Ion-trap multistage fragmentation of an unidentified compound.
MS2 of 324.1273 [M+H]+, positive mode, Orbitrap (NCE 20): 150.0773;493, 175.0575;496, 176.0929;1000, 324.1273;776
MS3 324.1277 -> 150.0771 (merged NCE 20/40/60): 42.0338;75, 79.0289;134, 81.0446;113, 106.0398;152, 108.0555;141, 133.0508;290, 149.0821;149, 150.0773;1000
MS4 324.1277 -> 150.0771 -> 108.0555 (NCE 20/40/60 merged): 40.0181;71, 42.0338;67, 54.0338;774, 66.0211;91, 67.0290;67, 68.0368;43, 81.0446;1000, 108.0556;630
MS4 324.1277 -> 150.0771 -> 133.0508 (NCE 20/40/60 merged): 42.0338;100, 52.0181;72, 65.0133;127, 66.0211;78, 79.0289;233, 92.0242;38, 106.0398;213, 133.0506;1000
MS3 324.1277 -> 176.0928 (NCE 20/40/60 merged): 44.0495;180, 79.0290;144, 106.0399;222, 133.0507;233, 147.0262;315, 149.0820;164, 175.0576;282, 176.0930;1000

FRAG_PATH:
C17H18N5S+ -(C11H10S)-> C6H8N5+ -(CH2N2)-> C5H6N3+
C17H18N5S+ -(C11H10S)-> C6H8N5+ -(H3N)-> C6H5N4+
C17H18N5S+ -(C9H8S)-> C8H10N5+
1. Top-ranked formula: C17H17N5S
2. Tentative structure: CC(Cc1csc2ccccc12)Nc1ncnc2c1ncn2C
